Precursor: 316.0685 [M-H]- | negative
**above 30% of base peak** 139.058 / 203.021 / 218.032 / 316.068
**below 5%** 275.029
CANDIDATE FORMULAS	C13H19NO4S2 (+0.7 ppm), C10H15ClF3N3O3 (+1.2 ppm), C12H17FN3O2PS (-1.7 ppm), C10H20FNO5S2 (-2.9 ppm), C16H13ClFN3O (+8.4 ppm); 56 CHNOPSFCl formulas within 10 ppm
FORMULA	C13H19NO4S2
SMILES	C=CCC(NS(=O)(=O)c1ccc(C(C)(C)C)s1)C(=O)O
INSTRUMENT	Bruker timsTOF Pro 2
COLLISION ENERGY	20 eV
CCS	185.7
